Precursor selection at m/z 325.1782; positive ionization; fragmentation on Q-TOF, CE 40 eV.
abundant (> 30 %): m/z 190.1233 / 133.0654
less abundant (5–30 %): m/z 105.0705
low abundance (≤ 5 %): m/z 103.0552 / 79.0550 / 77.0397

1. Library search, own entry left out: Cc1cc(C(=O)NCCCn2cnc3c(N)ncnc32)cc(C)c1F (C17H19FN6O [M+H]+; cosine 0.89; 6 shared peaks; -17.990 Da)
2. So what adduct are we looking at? [M+H]+
3. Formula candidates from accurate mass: C17H20N6O (+3.3 ppm), C11H22F2N6O3 (-3.8 ppm), C21H24O3 (-5.0 ppm), C16H27F3OS (-7.9 ppm); 33 CHNOPSFCl formulas within 10 ppm
4. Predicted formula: C17H20N6O
5. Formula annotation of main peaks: 190.1233 C12H16NO+, 133.0654 C9H9O+, 105.0705 C8H9+
6. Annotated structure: c12ncn(CCN(C)C(=O)c3ccc(C)c(C)c3)c1ncnc2N
